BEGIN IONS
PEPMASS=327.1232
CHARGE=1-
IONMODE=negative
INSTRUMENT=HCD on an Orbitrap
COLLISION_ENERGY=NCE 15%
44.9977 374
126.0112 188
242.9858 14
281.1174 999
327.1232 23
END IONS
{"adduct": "[M+HCOO]-", "neutral_mass": "282.1247", "formula": "C13H19ClN4O", "fragments": "281.1174 C13H18ClN4O-, 126.0112 C6H5ClN-", "smiles": "O=C(NCCN1CCNCC1)Nc1ccc(Cl)cc1"}
